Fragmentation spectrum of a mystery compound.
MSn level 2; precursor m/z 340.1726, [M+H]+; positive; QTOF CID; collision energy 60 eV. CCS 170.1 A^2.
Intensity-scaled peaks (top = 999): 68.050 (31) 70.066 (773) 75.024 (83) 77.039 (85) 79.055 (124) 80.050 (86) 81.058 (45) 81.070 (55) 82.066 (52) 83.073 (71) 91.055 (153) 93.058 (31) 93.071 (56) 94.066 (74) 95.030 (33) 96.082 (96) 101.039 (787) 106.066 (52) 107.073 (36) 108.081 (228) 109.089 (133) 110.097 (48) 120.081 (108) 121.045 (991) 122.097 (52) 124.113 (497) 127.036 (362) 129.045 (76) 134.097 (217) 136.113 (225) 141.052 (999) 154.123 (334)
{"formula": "C18H23F2NO3", "smiles": "O=C(CCc1cc(F)ccc1F)N1CCCC1C1COCCC1O"}
